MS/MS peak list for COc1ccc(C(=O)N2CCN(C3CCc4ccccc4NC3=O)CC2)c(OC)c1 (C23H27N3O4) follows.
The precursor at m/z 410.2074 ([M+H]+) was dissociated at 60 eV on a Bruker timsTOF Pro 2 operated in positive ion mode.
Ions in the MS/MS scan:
- S (> 30 %): 165.0553
- M (5–30 %): 77.0384; 122.0367; 135.0447; 150.0316
- W (≤ 5 %): 79.0541; 92.0260; 107.0131; 107.0495; 109.0654
CCS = 204.3
